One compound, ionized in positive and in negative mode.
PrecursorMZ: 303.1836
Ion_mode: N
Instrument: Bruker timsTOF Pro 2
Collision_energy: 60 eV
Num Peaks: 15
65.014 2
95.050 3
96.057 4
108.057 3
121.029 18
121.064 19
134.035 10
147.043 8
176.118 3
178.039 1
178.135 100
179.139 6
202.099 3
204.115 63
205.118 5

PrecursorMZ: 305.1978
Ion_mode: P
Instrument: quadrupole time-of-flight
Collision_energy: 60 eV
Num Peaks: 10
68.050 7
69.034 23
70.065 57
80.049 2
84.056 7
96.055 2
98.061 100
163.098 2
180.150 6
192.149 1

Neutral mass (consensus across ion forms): 304.1909 from 303.1836 as [M-H]-; 304.1905 from 305.1978 as [M+H]+
- Formula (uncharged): C16H24N4O2
- Fragmentation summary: from the [M-H]- precursor, 204.115 C11H14N3O-, 178.135 C10H16N3-, 176.118 C10H14N3-, 134.035 C6H4N3O-, 96.057 C4H6N3-
- Annotation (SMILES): O=C1CCCN1CC(=O)Nc1cc(C2CCCCCC2)[nH]n1
